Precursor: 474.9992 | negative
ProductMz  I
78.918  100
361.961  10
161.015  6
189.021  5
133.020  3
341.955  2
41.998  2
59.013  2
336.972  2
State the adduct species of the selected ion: [M+Cl]-. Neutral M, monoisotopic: 440.0296. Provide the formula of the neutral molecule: C17H15BrF2N4O3. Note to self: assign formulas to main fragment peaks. 78.918 Br-. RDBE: 11. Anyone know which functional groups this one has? amide, alcohol, aniline nitrogen, benzene ring, imidazole, aryl fluoride, aryl bromide. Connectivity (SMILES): Cn1cnc2c(F)c(Nc3ccc(Br)cc3F)c(C(=O)NOCCO)cc21. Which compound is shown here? Binimetinib. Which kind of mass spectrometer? Orbitrap ID-X. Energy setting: 60% (normalized).
